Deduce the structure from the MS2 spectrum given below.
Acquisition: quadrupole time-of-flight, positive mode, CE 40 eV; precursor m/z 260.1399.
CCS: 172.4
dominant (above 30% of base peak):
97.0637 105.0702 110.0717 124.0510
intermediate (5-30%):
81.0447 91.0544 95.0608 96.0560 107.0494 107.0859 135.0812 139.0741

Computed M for [M+H]+: 260.1399 - 1.0073 = 259.1326
The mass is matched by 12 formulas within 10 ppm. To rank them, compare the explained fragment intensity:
C14H17N3O2 +2.1 ppm, 100%
C11H18FN3O3 -2.3 ppm, 100%
C7H14FN9O +8.1 ppm, 95%
C9H18ClN7 +5.4 ppm, 66%
C7H17N9S -0.5 ppm, 49%
Candidate C14H17N3O2 preferred (+2.1 ppm, RDBE 8); candidates such as C11H18FN3O3 achieve the same coverage only with more heteroatom kinds.
The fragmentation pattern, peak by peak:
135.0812 C9H11O+, loss of C5H7N3O
124.0510 C5H6N3O+, loss of C9H12O
110.0717 C5H8N3+, loss of C9H10O2
105.0702 C8H9+, loss of C6H9N3O2
96.0560 C4H6N3+, loss of C10H12O2
Identified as 2-(3,4-dimethylphenoxy)-N-(3-methyl-1H-pyrazol-4-yl)acetamide (C14H17N3O2); SMILES: Cc1ccc(OCC(=O)Nc2c[nH]nc2C)cc1C
